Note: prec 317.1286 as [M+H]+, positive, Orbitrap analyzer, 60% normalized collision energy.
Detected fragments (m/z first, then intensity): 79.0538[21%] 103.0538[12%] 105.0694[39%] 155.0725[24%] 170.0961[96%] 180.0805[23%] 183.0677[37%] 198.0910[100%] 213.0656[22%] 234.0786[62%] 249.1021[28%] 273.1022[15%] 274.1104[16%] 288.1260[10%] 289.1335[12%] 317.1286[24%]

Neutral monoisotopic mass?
316.1212
Can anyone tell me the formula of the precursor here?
C20H17N2O2+
Which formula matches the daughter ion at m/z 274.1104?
C18H14N2O+
Candidate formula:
C20H16N2O2
Write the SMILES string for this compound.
Cc1ccc(-n2c(-c3ccco3)nc3ccccc3c2=O)c(C)c1
What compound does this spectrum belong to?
3-(2,4-dimethylphenyl)-2-(2-furyl)-4(3H)-quinazolinone
